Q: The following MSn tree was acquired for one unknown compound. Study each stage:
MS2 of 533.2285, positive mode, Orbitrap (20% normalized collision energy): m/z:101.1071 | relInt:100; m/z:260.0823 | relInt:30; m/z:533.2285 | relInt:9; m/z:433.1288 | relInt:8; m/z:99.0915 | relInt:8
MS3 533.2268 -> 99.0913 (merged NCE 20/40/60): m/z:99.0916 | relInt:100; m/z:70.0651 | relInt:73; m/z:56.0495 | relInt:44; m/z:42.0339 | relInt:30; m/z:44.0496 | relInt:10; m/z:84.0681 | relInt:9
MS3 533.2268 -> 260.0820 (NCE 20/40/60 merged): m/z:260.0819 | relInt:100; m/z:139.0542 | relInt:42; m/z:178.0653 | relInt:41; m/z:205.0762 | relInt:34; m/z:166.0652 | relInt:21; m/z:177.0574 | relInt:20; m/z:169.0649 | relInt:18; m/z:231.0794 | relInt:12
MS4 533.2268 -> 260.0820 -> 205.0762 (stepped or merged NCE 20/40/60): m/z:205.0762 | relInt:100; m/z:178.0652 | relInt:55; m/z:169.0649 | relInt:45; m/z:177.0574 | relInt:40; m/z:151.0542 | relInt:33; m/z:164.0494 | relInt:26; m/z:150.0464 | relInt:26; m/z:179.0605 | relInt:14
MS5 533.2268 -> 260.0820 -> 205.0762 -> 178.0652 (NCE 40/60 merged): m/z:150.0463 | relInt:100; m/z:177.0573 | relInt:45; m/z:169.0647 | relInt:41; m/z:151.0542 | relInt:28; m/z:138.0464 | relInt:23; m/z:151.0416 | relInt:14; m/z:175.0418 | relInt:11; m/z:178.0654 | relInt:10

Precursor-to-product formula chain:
C29H28F3N6O+ -(C24H17F3N4O)-> C5H11N2+
C29H28F3N6O+ -(C13H18F3N3)-> C16H10N3O+ -(C2HNO)-> C14H9N2+ -(CHN)-> C13H8N+
adduct	[M+H]+
formula	C29H27F3N6O
smiles	Cc1ccc(C(=O)Nc2ccc(CN3CCN(C)CC3)c(C(F)(F)F)c2)cc1C#Cc1cnc2ccnn2c1
